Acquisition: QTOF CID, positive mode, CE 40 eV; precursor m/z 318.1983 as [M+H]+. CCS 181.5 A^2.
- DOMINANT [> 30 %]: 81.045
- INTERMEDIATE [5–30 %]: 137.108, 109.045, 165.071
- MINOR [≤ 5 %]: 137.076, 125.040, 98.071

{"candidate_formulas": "C20H28ClN (0.0 ppm), C15H25F2N3O2 (-1.5 ppm), C18H24FN3O (+2.2 ppm), C18H27N3S (-4.9 ppm); 16 CHNOPSFCl formulas within 10 ppm", "formula": "C18H24FN3O", "precursor_ion": "C18H25FN3O+", "fragments": "165.071 C10H10FO+; 137.108 C8H13N2+; 109.045 C7H6F+; 81.045 C4H5N2+", "diagnostic_ions": "109.045 = fluorobenzyl", "smiles": "CC(C)(C)n1cc(CNC2CCCOc3ccc(F)cc32)cn1"}
